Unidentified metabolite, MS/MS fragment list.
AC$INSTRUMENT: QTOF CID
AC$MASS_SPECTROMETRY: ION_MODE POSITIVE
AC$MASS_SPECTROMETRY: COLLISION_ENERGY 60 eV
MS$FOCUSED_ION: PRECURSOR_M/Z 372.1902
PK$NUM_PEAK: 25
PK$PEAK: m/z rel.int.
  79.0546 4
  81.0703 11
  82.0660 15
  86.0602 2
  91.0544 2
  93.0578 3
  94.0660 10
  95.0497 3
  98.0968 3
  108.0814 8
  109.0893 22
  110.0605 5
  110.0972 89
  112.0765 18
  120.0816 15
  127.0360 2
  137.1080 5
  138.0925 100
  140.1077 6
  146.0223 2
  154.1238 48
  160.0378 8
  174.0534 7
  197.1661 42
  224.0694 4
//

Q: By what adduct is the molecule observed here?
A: [M+H]+
Q: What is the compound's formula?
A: C18H24F3N3O2
Q: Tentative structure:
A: CCCNC(=O)C1CCN(C(C)C(=O)Nc2ccc(F)c(F)c2F)CC1
